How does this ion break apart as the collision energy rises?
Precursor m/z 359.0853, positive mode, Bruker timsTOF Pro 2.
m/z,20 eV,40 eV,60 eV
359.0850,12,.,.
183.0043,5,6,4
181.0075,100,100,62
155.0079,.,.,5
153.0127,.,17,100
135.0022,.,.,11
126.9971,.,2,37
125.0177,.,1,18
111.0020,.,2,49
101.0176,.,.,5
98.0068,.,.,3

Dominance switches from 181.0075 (C7H5N2O2S+) to 153.0127 (C6H5N2OS+) across the collision energy range.
adduct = [M+H]+
fragments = 181.0075 C7H5N2O2S+; 153.0127 C6H5N2OS+; 135.0022 C6H3N2S+; 126.9971 C4H3N2OS+; 125.0177 C5H5N2S+; 111.0020 C4H3N2S+
formula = C21H14N2O2S
smiles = O=C1C2C3c4ccccc4C(c4ccccc43)C2C(=O)N1c1nccs1
